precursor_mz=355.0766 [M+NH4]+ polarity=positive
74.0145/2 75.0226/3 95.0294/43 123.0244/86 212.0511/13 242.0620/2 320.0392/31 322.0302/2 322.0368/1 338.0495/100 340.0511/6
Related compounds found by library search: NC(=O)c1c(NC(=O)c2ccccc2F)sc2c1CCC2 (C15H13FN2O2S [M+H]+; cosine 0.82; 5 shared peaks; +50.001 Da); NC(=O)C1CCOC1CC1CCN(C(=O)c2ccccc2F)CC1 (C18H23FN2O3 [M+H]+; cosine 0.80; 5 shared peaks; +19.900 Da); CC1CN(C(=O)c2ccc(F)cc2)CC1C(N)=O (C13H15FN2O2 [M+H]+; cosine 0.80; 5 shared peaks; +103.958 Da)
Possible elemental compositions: C7H14ClF2N5O4S (+1.4 ppm), C15H12FNO5S (+2.2 ppm), C13H14F3NO2S2 (+2.9 ppm), C14H13FN3O2PS (-6.6 ppm), C13H11F4NO3S (+9.5 ppm); 100 CHNOPSFCl formulas within 10 ppm
Formula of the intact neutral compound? C15H12FNO5S
Peak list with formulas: 338.0495 C15H13FNO5S+, 320.0392 C15H11FNO4S+, 212.0511 C13H7FNO+, 123.0244 C7H4FO+, 95.0294 C6H4F+
Annotation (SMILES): CS(=O)(=O)c1cc(NC(=O)c2cccc(F)c2)cc(C(=O)O)c1
MS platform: Bruker timsTOF Pro 2
Collision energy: stepped 20/40/60 eV
Collision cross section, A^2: 189.5
